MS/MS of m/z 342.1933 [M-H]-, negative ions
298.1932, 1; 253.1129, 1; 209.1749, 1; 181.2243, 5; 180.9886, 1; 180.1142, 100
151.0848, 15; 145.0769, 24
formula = C18H25N5O2
fragments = 180.1142 C9H14N3O-, 145.0769 C9H9N2-
smiles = CCc1n[nH]c(=O)c(CNC(=O)NCc2cc(C)nc(C)c2)c1CC
instrument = Bruker timsTOF Pro 2
collision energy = 40 eV
ccs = 198.4
